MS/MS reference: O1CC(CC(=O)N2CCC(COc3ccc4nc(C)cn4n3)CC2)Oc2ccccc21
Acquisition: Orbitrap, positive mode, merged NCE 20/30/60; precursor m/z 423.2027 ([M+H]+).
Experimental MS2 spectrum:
98.096	999	C6H12N+
135.044	38	C8H7O2+
145.076	47
150.066	674	C7H8N3O+
274.144	171	C16H20NO3+
326.113	89	C17H16N3O4+
423.201	675	C23H27N4O4+
